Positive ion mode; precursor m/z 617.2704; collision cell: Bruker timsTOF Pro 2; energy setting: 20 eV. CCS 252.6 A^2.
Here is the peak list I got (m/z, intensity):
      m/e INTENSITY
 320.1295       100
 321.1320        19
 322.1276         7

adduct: [2M+Na]+
neutral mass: 297.1399
formula: C15H23NO3S
fragments: 320.1295 C15H23NNaO3S+
